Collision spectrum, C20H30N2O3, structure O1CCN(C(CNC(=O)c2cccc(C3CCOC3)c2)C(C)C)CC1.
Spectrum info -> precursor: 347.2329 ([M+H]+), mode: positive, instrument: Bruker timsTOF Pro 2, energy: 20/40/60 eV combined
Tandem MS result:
m/z;abundance;Annotation
175.0760;100;C11H11O2+
347.2338;54;C20H31N2O3+
260.1652;39;C16H22NO2+
91.0547;11;C7H7+
131.0860;10;C10H11+
119.0495;10;C8H7O+
147.0810;4;C10H11O+
162.0919;3;C10H12NO+
192.1024;3;C11H14NO2+
129.0702;3;C10H9+
100.0762;2;C5H10NO+
128.0622;2;C10H8+
